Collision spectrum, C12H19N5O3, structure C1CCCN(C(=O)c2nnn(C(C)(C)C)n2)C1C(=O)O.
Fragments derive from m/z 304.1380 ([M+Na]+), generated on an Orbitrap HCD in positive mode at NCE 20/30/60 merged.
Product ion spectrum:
{"peaks": [[70.0649, 36, "C4H8N+"], [110.0599, 33, "C6H8NO+"], [111.0633, 19], [165.0658, 38], [166.0690, 57], [167.0709, 76], [304.1365, 100, "C12H19N5NaO3+"]]}
